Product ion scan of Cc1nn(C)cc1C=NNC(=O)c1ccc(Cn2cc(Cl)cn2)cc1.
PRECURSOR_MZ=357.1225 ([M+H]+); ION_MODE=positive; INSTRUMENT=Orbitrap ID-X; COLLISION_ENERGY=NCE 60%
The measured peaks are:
<pre>
[42.0337, 0.30]
[91.0539, 0.09] "C7H7+"
[97.0756, 0.29] "C5H9N2+"
[105.0331, 0.16] "C7H5O+"
[106.0647, 1.00] "C7H8N+"
[118.0410, 0.09]
[119.0487, 0.10] "C8H7O+"
[120.0553, 0.09] "C6H6N3+"
[122.0708, 0.17] "C6H8N3+"
[132.0440, 0.08] "C8H6NO+"
[134.0597, 0.13] "C8H8NO+"
[191.0365, 0.25] "C10H8ClN2+"
</pre>
